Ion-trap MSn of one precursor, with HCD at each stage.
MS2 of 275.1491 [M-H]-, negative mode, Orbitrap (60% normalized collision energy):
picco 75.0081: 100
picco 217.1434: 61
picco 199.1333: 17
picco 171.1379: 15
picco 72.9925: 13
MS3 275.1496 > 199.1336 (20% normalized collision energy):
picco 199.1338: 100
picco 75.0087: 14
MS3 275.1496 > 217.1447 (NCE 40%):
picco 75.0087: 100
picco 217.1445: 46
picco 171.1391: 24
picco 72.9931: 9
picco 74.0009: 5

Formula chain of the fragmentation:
C13H23O6- -(C2H4O3)-> C11H19O3-
C13H23O6- -(C2H2O2)-> C11H21O4-
formula: C13H24O6
smiles: O=C(O)COCCCCCCCCCOCC(=O)O
